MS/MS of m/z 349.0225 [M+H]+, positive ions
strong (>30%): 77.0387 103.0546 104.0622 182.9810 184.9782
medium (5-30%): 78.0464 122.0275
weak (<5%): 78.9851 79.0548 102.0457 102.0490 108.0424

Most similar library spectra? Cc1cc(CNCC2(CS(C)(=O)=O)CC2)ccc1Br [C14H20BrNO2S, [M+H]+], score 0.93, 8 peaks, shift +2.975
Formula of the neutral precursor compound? C12H17BrN2O3S
Key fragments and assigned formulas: 182.9810 C8H8Br+, 122.0275 C3H8NO2S+, 104.0622 C8H8+, 103.0546 C8H7+, 78.9851 CH3O2S+, 77.0387 C6H5+
Structural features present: amide; sulfonamide; benzene ring; aryl bromide
Suggested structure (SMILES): Cc1ccc(CC(=O)NCCNS(C)(=O)=O)cc1Br
MS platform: Bruker timsTOF Pro 2
CE: 60 eV
Collision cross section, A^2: 171.9
